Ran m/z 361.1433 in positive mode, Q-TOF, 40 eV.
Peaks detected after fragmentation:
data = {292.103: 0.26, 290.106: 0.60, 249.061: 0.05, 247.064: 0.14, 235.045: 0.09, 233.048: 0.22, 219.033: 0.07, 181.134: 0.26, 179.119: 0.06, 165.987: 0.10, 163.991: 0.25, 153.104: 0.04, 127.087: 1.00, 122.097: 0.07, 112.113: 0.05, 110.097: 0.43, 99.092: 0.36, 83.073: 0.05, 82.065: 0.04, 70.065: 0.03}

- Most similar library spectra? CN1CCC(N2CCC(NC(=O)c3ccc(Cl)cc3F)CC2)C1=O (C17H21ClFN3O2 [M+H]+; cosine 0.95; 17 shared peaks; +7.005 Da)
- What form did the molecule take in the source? [M+H]+
- Monoisotopic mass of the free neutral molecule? 360.1353
- What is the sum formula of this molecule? C18H21ClN4O2
- Looking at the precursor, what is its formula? C18H22ClN4O2+
- Annotate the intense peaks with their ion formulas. 290.106 C15H17ClN3O+, 127.087 C6H11N2O+, 110.097 C7H12N+
- SMILES: CN1CCC(N2CCC(NC(=O)c3cc(C#N)ccc3Cl)CC2)C1=O
